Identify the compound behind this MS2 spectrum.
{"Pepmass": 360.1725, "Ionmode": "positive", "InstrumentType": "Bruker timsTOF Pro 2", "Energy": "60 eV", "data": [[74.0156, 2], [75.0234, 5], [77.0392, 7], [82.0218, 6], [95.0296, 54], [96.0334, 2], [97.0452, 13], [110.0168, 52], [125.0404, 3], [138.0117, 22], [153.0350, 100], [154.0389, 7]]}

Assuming [M+H]+, what neutral mass results? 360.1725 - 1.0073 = 359.1652 Da.
How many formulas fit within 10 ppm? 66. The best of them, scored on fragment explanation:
C12H22FN9OS +0.1 ppm, 98%
C16H23F2N3O4 -1.2 ppm, 98%
C19H22FN3O3 +2.0 ppm, 100%
C17H27FNO4P -2.6 ppm, 100%
C18H27ClFNO3 -3.1 ppm, 99%
The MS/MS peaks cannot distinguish C19H22FN3O3 from C17H27FNO4P. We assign C19H22FN3O3 (+2.0 ppm error, RDBE 10).
Explained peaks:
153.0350 C8H6FO2+, loss of C11H17N3O
97.0452 C6H6F+, loss of C13H17N3O3
95.0296 C6H4F+, loss of C13H19N3O3
82.0218 C5H3F+, loss of C14H20N3O3
75.0234 C6H3+, loss of C13H20FN3O3
Result: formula C19H22FN3O3, SMILES CCc1nnc(C23CCCC2CN(C(=O)c2cc(F)ccc2OC)C3)o1
